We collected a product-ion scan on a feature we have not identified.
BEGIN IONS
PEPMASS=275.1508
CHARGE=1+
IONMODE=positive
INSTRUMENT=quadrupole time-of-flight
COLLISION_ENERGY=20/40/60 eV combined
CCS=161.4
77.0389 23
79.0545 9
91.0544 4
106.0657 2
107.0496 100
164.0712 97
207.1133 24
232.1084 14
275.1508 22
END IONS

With [M+H]+ as the ion type, we get M = 275.1508 - 1.0073 = 274.1435.
12 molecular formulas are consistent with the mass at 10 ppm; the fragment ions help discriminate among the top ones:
C6H20ClFN8O +0.9 ppm, 79%
C14H18N4O2 +2.0 ppm, 100%
C9H19ClN8 +5.1 ppm, 51%
best_formula=C14H18N4O2 ppm_error=+2.0 rdbe=8
Product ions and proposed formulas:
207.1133 C11H15N2O2+, loss of C3H4N2
164.0712 C9H10NO2+, loss of C5H9N3
107.0496 C7H7O+, loss of C7H12N4O
79.0545 C6H7+, loss of C8H12N4O2
77.0389 C6H5+, loss of C8H14N4O2; phenyl
The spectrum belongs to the C14H18N4O2 compound NC(=O)COc1cccc(CNCCn2cccn2)c1.
